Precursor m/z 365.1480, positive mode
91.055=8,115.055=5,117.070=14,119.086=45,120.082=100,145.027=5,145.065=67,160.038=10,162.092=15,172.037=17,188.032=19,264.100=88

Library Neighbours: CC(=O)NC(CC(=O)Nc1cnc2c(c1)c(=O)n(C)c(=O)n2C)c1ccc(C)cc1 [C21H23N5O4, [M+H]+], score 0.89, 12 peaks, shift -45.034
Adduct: [M+H]+
Candidate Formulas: C19H19F3N2O2 (+2.4 ppm), C22H18F2N2O (+5.5 ppm), C15H26Cl2N4O2 (-7.0 ppm), C13H24ClF3N2O4 (+8.4 ppm), C11H21ClN8O4 (+9.0 ppm); 97 CHNOPSFCl formulas within 10 ppm
Formula: C19H19F3N2O2
Rdbe: 10
Name: 3-acetamido-3-(4-methylphenyl)-N-[4-(trifluoromethyl)phenyl]propanamide
Smiles: CC(=O)NC(CC(=O)Nc1ccc(C(F)(F)F)cc1)c1ccc(C)cc1
Instrument: Bruker timsTOF Pro 2
Collision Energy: 40 eV
Ccs: 191.9
